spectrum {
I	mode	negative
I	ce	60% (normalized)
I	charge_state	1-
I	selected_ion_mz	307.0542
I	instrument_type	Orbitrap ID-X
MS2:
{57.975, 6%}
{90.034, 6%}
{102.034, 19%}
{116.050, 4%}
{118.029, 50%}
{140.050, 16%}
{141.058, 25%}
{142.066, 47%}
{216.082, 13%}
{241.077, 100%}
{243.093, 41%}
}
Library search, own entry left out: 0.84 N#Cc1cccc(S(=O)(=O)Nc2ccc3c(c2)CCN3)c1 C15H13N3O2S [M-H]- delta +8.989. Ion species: [M-H]-. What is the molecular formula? C17H12N2O2S. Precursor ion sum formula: C17H11N2O2S-. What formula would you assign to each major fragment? 142.066 C10H8N-; 141.058 C10H7N-; 102.034 C7H4N-. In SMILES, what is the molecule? N#Cc1ccc(S(=O)(=O)Nc2cccc3ccccc23)cc1.
